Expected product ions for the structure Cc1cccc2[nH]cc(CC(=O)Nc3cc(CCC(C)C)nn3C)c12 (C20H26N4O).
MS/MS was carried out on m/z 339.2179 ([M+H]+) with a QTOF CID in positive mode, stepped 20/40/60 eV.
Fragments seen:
**S [over 30%]** 194.1301 339.2185
**M [5 to 30%]** 144.0820 124.0517 168.1507
**W [up to 5%]** 137.0593 136.0517 98.0721
CCS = 189.6
